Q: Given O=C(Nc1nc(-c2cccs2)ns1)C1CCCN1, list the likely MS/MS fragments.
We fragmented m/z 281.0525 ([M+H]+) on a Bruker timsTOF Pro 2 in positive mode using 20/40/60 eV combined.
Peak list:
184.0005	999
281.0535	865
70.0663	526
141.9788	349
108.9986	94
110.0062	53
75.0021	35
Ion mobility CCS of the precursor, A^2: 165.9
